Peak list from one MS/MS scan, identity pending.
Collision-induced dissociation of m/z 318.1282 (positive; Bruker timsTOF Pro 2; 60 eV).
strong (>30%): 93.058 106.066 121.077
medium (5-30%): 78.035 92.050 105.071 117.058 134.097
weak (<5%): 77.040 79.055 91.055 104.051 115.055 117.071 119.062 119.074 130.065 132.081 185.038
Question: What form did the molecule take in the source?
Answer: [M+H]+
Question: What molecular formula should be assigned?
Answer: C16H19N3O2S
Question: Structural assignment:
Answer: O=S(=O)(NCCc1ccccn1)N1CCc2ccccc2C1
Question: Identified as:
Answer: N-[2-(pyridin-2-yl)ethyl]-1,2,3,4-tetrahydroisoquinoline-2-sulfonamide
